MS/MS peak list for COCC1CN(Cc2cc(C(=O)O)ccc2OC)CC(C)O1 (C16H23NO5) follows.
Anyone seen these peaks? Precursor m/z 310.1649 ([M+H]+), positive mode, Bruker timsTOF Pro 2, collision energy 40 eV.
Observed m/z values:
77.0393 : 9; 79.0549 : 6; 91.0548 : 7; 93.0704 : 6; 107.0496 : 47; 119.0496 : 3; 135.0444 : 100; 137.0600 : 4; 147.0445 : 3; 163.0504 : 10; 165.0550 : 66
